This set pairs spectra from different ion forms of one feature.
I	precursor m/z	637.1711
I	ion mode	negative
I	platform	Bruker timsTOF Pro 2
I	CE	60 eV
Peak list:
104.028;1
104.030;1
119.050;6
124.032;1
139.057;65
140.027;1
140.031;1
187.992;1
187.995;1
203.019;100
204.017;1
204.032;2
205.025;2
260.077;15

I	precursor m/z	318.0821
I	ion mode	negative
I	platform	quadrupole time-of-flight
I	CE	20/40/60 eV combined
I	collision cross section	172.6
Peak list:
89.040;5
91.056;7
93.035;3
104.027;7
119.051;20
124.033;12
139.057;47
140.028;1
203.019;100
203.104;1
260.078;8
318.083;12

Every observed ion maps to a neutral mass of 319.0892 from 637.1711 as [2M-H]-, 319.0894 from 318.0821 as [M-H]-.
Q: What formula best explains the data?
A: C13H18FNO5S
Q: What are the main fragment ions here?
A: from the [2M-H]- precursor, 203.019 C8H8FO3S-, 139.057 C8H8FO-, 119.050 C8H7O-
Q: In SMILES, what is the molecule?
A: C(=O)(O)CN(CCC)S(=O)(=O)c1ccc(OC)c(F)c1C
